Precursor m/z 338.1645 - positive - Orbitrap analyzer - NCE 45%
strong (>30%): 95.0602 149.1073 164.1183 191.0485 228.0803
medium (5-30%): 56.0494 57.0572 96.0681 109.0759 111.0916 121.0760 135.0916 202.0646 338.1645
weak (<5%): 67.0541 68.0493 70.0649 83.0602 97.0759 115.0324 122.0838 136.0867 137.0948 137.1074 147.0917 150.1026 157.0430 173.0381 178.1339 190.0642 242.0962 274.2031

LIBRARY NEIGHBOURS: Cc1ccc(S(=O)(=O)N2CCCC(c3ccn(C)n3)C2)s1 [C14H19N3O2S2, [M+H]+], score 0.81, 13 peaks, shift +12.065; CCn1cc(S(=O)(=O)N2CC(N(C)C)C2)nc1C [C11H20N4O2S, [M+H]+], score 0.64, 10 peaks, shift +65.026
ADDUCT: [M+H]+
NEUTRAL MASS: 337.1572
FORMULA: C15H23N5O2S
GROUPS: sulfonamide; piperidine; imidazole; pyrazole
SMILES: CCn1cc(S(=O)(=O)N2CCCC(c3ccn(C)n3)C2)nc1C
